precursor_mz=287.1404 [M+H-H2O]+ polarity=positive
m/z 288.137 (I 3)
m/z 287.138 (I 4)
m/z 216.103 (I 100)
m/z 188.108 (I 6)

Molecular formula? C16H20N2O4. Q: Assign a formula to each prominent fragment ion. 216.103 C13H14NO2+, 188.108 C12H14NO+. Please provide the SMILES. c12ccccc1CCC(=O)N2CCCC(=O)N(C)CC(=O)O. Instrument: Bruker timsTOF Pro 2. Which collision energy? 20 eV. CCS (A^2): 163.1.
